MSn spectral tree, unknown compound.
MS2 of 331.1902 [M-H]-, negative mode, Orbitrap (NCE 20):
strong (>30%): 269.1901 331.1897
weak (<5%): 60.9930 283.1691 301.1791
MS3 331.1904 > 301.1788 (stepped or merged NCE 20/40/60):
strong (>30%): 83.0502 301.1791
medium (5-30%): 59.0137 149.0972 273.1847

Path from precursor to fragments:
C20H27O4- -(CH2O)-> C19H25O3-
State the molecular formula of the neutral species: C20H28O4. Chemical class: Phenanthrenes and derivatives / Hydrophenanthrenes. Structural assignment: C=CC1(C)C=C2C(=O)CC3C(C)(C)CCCC3(C(=O)O)C2(O)CC1. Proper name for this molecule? sphaeropsidin C. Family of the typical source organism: Botryosphaeriaceae.
